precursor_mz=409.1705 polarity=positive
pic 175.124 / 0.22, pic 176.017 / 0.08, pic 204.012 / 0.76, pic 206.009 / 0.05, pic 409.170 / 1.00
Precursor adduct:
[M+H]+
What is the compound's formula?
C22H24N4O2S
Assigned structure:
CN(CC1CCN(c2ccncc2)CC1)C(=O)c1cccc(Oc2nccs2)c1
Instrument:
Bruker timsTOF Pro 2
Collision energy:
40 eV
CCS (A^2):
188.8
